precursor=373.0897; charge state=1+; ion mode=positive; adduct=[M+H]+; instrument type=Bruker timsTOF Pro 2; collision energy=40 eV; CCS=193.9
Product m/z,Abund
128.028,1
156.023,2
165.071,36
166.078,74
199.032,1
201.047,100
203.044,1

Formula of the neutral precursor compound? C18H17ClN4OS
Propose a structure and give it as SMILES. Cn1cnnc1SCC(=O)NC(c1ccccc1)c1ccc(Cl)cc1
